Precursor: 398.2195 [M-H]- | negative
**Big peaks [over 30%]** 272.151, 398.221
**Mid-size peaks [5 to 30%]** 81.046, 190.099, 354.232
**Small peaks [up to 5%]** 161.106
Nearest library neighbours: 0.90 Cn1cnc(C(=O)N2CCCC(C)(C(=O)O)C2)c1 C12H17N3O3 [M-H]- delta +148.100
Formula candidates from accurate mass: C21H29N5O3 (-0.7 ppm), C18H38FNO3S2 (-2.3 ppm), C15H31F2N5O5 (-6.4 ppm), C21H29F4N3 (-7.5 ppm), C16H35FN3O5P (-7.7 ppm); 55 CHNOPSFCl formulas within 10 ppm
Top-ranked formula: C21H29N5O3
Translate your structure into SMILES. Cc1cc(C(=O)N2CCC(n3ncc(C(=O)O)c3C)CC2)nn1C1CCCCC1
Instrument: Bruker timsTOF Pro 2
CE: stepped 20/40/60 eV
CCS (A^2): 283.3
